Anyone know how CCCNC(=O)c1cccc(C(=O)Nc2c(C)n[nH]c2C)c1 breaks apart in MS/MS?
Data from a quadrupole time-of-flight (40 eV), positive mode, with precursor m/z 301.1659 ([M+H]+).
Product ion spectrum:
92.050 273
104.026 268
120.045 508
123.056 470
130.066 625
133.029 312
144.081 743
156.068 329
162.092 365
169.076 331
190.087 892
242.093 999
